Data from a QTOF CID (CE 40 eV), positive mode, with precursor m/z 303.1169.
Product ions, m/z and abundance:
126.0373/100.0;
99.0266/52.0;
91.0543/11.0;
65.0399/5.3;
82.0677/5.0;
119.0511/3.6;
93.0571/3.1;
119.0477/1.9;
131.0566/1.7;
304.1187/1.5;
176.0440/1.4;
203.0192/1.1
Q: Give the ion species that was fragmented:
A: [M+H]+
Q: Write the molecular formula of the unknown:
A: C16H18N2O2S
Q: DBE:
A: 9
Q: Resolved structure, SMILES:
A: CCc1cnc(CN(C)C(=O)C2Cc3ccccc3O2)s1
